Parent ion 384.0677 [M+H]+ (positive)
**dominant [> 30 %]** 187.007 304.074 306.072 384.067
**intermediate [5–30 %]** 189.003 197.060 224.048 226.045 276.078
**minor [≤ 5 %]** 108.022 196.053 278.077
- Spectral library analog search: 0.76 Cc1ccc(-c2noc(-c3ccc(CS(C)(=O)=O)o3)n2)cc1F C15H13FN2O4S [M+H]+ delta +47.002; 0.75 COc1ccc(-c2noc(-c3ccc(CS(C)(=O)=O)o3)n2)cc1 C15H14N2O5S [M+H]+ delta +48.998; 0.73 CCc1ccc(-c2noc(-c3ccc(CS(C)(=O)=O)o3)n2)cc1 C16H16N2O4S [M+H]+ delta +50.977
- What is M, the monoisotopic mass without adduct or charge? 383.0594
- Formula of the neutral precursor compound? C17H18ClNO5S
- Give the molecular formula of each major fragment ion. 304.074 C16H15ClNO3+; 276.078 C15H15ClNO2+; 224.048 C11H11ClNO2+; 196.053 C10H11ClNO+; 187.007 C7H7O4S+
- what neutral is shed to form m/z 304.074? CH4O2S
- Identify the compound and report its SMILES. COc1ccc(Cl)c2c1N(C(=O)c1ccc(CS(C)(=O)=O)o1)CCC2
- Instrument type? Bruker timsTOF Pro 2
- Energy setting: 20 eV
- Collision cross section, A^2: 183.2
